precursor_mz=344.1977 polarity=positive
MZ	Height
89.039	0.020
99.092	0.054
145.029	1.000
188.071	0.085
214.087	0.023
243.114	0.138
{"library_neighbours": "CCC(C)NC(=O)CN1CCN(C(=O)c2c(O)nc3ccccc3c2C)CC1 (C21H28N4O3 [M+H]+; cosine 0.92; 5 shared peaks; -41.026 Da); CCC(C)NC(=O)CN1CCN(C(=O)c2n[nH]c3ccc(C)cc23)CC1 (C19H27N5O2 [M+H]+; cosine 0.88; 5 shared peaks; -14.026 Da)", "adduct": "[M+H]+", "candidate_formulas": "C19H25N3O3 (+2.4 ppm), C17H27F2N3S (+3.1 ppm), C17H22FN7 (-4.8 ppm), C11H30ClN7OS (-4.9 ppm), C14H31F2N3S2 (-6.8 ppm); 39 CHNOPSFCl formulas within 10 ppm", "formula": "C19H25N3O3", "groups": "amide, tertiary amine, benzene ring, piperazine, furan", "smiles": "CCC(C)NC(=O)CN1CCN(C(=O)c2coc3ccccc23)CC1", "instrument": "Bruker timsTOF Pro 2", "collision_energy": "40 eV", "ccs": "193.5"}
